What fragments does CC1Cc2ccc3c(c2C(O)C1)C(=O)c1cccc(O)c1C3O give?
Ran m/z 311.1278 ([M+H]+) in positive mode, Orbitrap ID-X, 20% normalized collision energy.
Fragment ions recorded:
{135.044, 0.02} C8H7O2+
{151.039, 0.14} C8H7O3+
{159.081, 0.02} C11H11O+
{189.091, 0.03} C12H13O2+
{203.071, 0.03} C12H11O3+
{239.071, 0.03} C15H11O3+
{247.112, 0.04} C18H15O+
{263.107, 0.09} C18H15O2+
{265.122, 0.16} C18H17O2+
{275.107, 0.08} C19H15O2+
{281.118, 0.83} C18H17O3+
{293.118, 0.87} C19H17O3+
{311.128, 1.00} C19H19O4+
